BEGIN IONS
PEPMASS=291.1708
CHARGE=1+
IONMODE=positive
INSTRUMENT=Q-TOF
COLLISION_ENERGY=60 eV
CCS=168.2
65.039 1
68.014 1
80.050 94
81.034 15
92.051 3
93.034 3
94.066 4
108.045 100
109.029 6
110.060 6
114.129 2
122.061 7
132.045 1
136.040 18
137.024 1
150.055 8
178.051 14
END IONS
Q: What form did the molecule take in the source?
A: [M+H]+
Q: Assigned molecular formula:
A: C16H22N2O3
Q: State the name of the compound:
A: N-[3-(azocane-1-carbonyl)-4-hydroxyphenyl]acetamide
Q: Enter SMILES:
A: CC(=O)Nc1ccc(O)c(C(=O)N2CCCCCCC2)c1
